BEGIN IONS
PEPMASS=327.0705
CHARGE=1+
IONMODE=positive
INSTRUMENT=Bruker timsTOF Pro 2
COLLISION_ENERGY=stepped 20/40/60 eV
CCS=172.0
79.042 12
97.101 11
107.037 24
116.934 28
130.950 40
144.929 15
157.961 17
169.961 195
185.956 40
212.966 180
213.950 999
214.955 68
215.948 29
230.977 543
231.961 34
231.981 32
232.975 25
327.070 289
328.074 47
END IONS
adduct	[M+H]+
neutral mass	326.0630
formula	C14H19BrN2O2
rdbe	6
groups	amide; pyridine; aryl bromide
smiles	c1(Br)cn(C)cc(C(=O)NC2CCCCCC2)c1=O
name	5-bromo-N-cycloheptyl-1-methyl-4-oxo-1,4-dihydropyridine-3-carboxamide
